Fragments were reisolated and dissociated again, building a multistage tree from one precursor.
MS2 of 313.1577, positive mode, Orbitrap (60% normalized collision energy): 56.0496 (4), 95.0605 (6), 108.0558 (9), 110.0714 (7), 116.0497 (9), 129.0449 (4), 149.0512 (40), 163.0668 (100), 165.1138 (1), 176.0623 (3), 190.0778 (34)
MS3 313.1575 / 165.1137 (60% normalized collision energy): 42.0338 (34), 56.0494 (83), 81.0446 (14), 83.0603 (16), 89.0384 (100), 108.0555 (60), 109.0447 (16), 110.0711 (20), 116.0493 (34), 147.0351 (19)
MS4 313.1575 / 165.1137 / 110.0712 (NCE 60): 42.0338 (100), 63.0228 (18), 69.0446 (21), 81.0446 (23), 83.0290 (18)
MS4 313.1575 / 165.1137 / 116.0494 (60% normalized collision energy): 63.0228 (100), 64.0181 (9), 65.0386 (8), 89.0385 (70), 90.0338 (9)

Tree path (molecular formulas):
C16H18FN6+, minus C8H5FN2 gives C8H13N4+, minus C3H5N gives C5H8N3+
C16H18FN6+, minus C8H5FN2 gives C8H13N4+, minus H7N3 gives C8H6N+
adduct: [M+H]+
formula: C16H17FN6
smiles: Cn1cc(N2CCN(c3ncnc4c(F)cccc34)CC2)cn1
